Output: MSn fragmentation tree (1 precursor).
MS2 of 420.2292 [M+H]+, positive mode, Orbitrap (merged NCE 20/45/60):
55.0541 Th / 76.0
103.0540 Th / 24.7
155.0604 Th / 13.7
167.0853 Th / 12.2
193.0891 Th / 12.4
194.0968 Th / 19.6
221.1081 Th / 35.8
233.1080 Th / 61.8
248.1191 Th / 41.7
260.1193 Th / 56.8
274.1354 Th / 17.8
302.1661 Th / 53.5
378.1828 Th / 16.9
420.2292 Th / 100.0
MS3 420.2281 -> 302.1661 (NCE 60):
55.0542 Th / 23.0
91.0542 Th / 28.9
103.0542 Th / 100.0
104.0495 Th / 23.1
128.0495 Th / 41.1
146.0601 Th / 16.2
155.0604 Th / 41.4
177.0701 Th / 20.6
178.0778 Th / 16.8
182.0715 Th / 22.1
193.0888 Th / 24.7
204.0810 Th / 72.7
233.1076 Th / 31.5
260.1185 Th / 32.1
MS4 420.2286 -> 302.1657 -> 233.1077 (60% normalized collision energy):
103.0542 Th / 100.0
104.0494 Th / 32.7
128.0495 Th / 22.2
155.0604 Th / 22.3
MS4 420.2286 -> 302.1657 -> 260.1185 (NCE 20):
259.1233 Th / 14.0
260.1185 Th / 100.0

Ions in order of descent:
C25H30N3O3+ -(C5H10O3)-> C20H20N3+ -(C4H7N)-> C16H13N2+
C25H30N3O3+ -(C5H10O3)-> C20H20N3+ -(C3H6)-> C17H14N3+
Question: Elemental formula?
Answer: C25H29N3O3
Question: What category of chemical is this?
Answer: Amines
Question: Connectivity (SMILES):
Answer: c1cccc(-c2ncc(N(CCCCOCC(=O)O)C(C)C)nc2-c2ccccc2)c1
